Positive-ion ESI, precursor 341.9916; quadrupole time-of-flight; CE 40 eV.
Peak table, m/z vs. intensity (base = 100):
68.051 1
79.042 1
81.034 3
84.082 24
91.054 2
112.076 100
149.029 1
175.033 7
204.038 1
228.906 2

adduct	[M+H]+
neutral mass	340.9834
precursor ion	C12H13BrN3O2S+
fragments	175.033 C9H7N2S+, 112.076 C6H10NO+, 84.082 C5H10N+
formula	C12H12BrN3O2S
rdbe	8
groups	amide; thiophene; aryl bromide
smiles	c1c(Br)csc1-c1noc(C2(C(=O)NC)CCC2)n1
